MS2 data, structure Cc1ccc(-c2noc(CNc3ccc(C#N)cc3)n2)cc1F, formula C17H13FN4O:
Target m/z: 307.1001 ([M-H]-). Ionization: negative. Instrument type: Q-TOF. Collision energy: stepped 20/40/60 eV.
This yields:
strong (>30%): 117.0452 [C7H5N2-] 145.0400 [C8H5N2O-]
medium (5-30%): 102.0333 [C7H4N-] 118.0307
weak (<5%): 144.0303 [C8H4N2O-] 172.0515 [C9H6N3O-]
